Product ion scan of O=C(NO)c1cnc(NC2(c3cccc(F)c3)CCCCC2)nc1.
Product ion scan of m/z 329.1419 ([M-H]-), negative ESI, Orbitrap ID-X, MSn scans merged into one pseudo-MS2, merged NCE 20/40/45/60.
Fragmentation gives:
41.014,16 57.993,15 [CNO2-] 65.014,25 92.025,16 [C4H2N3-] 93.033,23 [C4H3N3-] 94.041,15 [C4H4N3-] 108.020,12 [C4H2N3O-] 121.028,13 [C5H3N3O-] 122.036,11 [C5H4N3O-] 135.031,6 [C5H3N4O-] 152.034,29 [C5H4N4O2-] 329.141,100 [C17H18FN4O2-]
